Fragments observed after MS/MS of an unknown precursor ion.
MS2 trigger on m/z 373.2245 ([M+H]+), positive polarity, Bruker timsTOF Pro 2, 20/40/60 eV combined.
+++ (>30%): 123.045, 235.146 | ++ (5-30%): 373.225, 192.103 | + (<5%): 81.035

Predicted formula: C20H28N4O3. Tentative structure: Cc1cc(C(=O)NC2CCN(Cc3nc(C4CCCC4)no3)CC2)c(C)o1.
